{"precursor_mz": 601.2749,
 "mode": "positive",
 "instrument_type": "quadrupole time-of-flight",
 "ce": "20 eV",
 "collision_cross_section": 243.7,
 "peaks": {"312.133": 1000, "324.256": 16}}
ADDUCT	[2M+Na]+
FORMULA	C15H19N3O3
FRAGMENTS	312.133 C15H19N3NaO3+
